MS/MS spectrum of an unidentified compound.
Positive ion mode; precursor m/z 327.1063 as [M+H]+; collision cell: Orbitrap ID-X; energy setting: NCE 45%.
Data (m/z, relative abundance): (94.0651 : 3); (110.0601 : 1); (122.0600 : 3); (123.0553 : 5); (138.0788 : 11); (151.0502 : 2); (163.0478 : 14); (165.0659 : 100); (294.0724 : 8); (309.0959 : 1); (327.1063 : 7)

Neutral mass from [M+H]+: 327.1063 - 1.0073 = 326.0990 Da.
35 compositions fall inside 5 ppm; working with C14H13F3N4O2 (-0.1 ppm; RDBE 9).
Key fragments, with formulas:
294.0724 C13H9F3N4O+, loss of CH5O
165.0659 C8H9N2O2+, loss of C6H5F3N2
163.0478 C6H6F3N2+, loss of C8H8N2O2
138.0788 C7H10N2O+, loss of C7H4F3N2O
123.0553 C6H7N2O+, loss of C8H7F3N2O
The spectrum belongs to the C14H13F3N4O2 compound C(=O)(NCc1ccnc(OC)c1)c1cc(C(F)(F)F)nc(C)n1.
